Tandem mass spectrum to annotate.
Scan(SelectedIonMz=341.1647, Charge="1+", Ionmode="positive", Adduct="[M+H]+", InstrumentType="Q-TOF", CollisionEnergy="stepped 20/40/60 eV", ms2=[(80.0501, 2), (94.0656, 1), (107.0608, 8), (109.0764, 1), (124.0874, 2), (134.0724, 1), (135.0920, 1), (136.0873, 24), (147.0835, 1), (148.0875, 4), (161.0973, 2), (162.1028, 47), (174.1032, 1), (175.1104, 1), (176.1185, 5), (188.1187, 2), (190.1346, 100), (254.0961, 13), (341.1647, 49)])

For [M+H]+ the neutral molecule weighs 341.1647 - 1.0073 = 340.1574.
Elemental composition C15H24N4O3S (+1.5 ppm, RDBE 6), picked from 46 formulas within 10 ppm.
MS2 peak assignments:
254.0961 C11H16N3O2S+, loss of morpholine (C4H9NO)
190.1346 C11H16N3+, loss of C4H9NO3S
176.1185 C10H14N3+, loss of C5H11NO3S
162.1028 C9H12N3+, loss of C6H13NO3S
148.0875 C8H10N3+, loss of C7H15NO3S
136.0873 C7H10N3+, loss of C8H15NO3S
107.0608 C6H7N2+, loss of C9H18N2O3S
ID: Cc1cnc(N2CCCC(S(=O)(=O)N3CCOCC3)C2)nc1C  FORMULA: C15H24N4O3S
